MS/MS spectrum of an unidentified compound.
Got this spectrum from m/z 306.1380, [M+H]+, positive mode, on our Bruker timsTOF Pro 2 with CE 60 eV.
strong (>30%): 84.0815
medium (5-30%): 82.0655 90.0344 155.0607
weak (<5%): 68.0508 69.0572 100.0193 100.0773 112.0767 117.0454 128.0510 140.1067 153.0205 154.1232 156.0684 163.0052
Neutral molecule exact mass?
305.1295
Precursor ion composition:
C16H21ClN3O+
Annotate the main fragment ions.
155.0607 C10H7N2+, 117.0454 C7H5N2+, 90.0344 C6H4N+, 84.0815 C5H10N+, 82.0655 C5H8N+
Composition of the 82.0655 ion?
C5H8N+
Determine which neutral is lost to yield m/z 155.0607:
C6H14ClNO
Peaks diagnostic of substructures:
84.0815 = tetrahydropyridinium (piperidine type)
What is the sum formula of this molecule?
C16H20ClN3O
Equivalents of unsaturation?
8
Contained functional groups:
amide, aniline nitrogen, nitrile, benzene ring, piperidine, aryl chloride
2D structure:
CCCC(=O)N1CCC(Nc2cccc(Cl)c2C#N)CC1
Give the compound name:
2-[(1-butanoylpiperidin-4-yl)amino]-6-chlorobenzonitrile
